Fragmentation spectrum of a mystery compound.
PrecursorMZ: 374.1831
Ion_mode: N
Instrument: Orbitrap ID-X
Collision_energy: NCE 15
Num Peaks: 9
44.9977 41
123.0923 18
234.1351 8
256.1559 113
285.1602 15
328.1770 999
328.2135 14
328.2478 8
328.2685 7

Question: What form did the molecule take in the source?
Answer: [M+HCOO]-
Question: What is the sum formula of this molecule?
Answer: C17H23N5O2
Question: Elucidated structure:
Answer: CC(Oc1ccccc1)C(=O)NCc1nnnn1C1CCCCC1
